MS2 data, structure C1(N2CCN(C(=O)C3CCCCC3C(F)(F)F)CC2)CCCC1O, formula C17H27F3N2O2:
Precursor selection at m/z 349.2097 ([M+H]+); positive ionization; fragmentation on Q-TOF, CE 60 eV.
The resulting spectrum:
**Strong** 109.0456,111.0613,131.0674
**Medium** 67.0546,85.0449,87.0919,91.0549,95.0297,103.0361,110.0970,123.0425,153.1394,171.1492,248.1255
**Weak** 65.0202,77.0201,83.0295,128.1082,151.0738,222.1104
Ion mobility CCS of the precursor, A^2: 179.1
